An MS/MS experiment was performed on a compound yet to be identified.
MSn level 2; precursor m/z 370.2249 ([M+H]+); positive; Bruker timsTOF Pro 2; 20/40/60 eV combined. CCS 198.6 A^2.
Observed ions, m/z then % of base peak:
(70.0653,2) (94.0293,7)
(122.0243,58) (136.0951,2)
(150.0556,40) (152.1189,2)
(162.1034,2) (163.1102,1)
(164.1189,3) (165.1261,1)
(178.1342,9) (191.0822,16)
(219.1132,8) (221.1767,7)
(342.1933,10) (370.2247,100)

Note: [M+H]+ assumed; M = 370.2249 - 1.0073 = 369.2176 Da.
Accurate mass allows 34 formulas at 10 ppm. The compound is C20H27N5O2 (+3.1 ppm, 10 rings plus double bonds).
Fragment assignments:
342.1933 C18H24N5O2+, loss of ethylene (C2H4)
191.0822 C10H11N2O2+, loss of C10H17N3
178.1342 C10H16N3+, loss of C10H12N2O2
150.0556 C8H8NO2+, loss of C12H20N4
122.0243 C6H4NO2+, loss of C14H24N4
Name: 4-[4-(6-ethoxypyridine-3-carbonyl)piperazin-1-yl]-6-methyl-2-(propan-2-yl)pyrimidine; Formula: C20H27N5O2; SMILES: CCOc1ccc(C(=O)N2CCN(c3cc(C)nc(C(C)C)n3)CC2)cn1
